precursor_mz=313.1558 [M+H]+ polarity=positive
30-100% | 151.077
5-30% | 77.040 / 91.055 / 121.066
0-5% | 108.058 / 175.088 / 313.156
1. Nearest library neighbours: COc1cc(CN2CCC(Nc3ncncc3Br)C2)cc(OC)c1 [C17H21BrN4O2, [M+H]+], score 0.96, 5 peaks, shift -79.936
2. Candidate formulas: C12H26Cl2N4O (+0.5 ppm), C10H22ClFN6O2 (+2.7 ppm), C18H20N2O3 (+3.6 ppm), C14H26ClFO4 (-5.9 ppm), C14H24F3O2P (+6.2 ppm); 36 CHNOPSFCl formulas within 10 ppm
3. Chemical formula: C18H20N2O3
4. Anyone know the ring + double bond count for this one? 10
5. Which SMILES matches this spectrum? COc1cc(CNc2ccc3c(c2)C(=O)NCC3)cc(OC)c1
6. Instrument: Bruker timsTOF Pro 2
7. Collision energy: 20/40/60 eV combined
8. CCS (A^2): 174.3
